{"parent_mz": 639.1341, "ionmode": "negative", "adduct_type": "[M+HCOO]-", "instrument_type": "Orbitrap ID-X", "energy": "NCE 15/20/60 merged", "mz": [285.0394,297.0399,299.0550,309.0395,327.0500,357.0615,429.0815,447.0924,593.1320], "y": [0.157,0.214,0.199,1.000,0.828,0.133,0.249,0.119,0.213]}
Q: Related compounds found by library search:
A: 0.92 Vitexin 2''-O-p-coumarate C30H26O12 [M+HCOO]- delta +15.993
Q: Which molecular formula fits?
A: C30H26O13
Q: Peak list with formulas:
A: 447.0924 C21H19O11-, 429.0815 C21H17O10-, 357.0615 C18H13O8-, 327.0500 C17H11O7-, 309.0395 C17H9O6-, 299.0550 C16H11O6-, 297.0399 C16H9O6-, 285.0394 C15H9O6-
Q: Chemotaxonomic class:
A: Flavonoids
Q: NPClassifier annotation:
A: Shikimates and Phenylpropanoids; Flavonoids; Flavones
Q: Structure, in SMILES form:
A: O=C(C=Cc1ccc(O)cc1)OC1C(c2c(O)cc(O)c3c(=O)cc(-c4ccc(O)c(O)c4)oc23)OC(CO)C(O)C1O
Q: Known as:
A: Orientin-2''-O-p-trans-coumarate
Q: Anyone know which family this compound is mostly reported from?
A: Fabaceae
